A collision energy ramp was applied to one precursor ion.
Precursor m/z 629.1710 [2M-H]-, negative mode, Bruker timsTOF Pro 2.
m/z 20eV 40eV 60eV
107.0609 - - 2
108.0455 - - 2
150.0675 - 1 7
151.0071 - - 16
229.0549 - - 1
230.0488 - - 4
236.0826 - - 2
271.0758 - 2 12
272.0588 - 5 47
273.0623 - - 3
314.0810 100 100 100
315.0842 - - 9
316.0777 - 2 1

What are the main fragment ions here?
314.0810 C15H13ClN5O-, 272.0588 C14H11ClN3O-, 271.0758 C14H12ClN4-, 151.0071 C7H4ClN2-
Determine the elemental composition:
C15H14ClN5O
Proposed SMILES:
N#Cc1ccc(Cl)cc1N1CCC(c2cc(O)nc(N)n2)C1
